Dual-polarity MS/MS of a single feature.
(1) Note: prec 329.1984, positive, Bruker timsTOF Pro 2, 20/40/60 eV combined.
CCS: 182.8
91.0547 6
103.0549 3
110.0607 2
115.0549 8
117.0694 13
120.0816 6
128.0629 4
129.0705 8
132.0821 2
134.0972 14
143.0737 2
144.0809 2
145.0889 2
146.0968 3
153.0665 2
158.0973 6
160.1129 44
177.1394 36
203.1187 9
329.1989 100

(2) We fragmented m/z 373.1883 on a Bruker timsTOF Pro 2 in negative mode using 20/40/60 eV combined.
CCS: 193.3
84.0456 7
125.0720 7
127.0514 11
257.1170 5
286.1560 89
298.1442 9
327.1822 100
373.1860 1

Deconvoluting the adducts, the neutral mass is 328.1911 from 329.1984 as [M+H]+; 328.1901 from 373.1883 as [M+HCOO]-.
1. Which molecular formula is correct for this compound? C18H24N4O2
2. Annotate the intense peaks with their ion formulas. from the [M+HCOO]- precursor, 327.1822 C18H23N4O2-; 286.1560 C16H20N3O2-; 127.0514 C5H7N2O2-; 125.0720 C6H9N2O-; 84.0456 C4H6NO-
3. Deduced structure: CCc1onc(C)c1NC(=O)NC1CCN(C)C1c1ccccc1
